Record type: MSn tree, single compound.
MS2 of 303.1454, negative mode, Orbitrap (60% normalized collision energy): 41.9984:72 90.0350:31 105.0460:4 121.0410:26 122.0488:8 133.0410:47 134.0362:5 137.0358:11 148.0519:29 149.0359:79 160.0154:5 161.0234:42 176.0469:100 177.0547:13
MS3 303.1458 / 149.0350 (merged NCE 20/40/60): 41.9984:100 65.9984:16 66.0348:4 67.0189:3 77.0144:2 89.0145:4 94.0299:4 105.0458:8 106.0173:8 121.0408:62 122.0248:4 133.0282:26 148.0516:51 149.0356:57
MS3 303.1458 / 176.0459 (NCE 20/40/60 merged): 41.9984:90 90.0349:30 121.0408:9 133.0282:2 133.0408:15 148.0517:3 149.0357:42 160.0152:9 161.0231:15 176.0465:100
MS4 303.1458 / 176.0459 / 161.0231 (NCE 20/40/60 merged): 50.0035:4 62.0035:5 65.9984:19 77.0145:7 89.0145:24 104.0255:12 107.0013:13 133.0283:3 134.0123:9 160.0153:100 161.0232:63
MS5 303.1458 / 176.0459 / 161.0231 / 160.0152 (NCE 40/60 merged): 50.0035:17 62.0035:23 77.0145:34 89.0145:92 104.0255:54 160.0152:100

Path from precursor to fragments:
C15H19N4O3-, minus C8H14N2O gives C7H5N2O2-
C15H19N4O3-, minus C7H13NO gives C8H6N3O2-, minus CH3 gives C7H3N3O2-, minus H gives C7H2N3O2-
{"adduct": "[M-H]-", "formula": "C15H20N4O3", "smiles": "CC1CCN(C(=O)C(=O)N2CCc3c(nc[nH]c3=O)C2)CC1"}
